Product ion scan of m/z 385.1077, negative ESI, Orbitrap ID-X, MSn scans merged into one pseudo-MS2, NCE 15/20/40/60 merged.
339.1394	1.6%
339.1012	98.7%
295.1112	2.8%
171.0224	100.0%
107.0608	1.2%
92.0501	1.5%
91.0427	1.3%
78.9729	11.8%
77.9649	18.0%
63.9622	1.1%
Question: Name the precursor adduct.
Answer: [M+HCOO]-
Question: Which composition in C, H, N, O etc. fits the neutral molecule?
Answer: C15H20N2O5S
Question: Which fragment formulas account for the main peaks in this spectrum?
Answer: 339.1012 C15H19N2O5S-, 78.9729 HNO2S-, 77.9649 NO2S-
Question: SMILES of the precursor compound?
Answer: CC1(C)CC(CCC(=O)Nc2ccc(S(N)(=O)=O)cc2)C(=O)O1
Question: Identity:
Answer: 3-(5,5-dimethyl-2-oxooxolan-3-yl)-N-(4-sulfamoylphenyl)propanamide
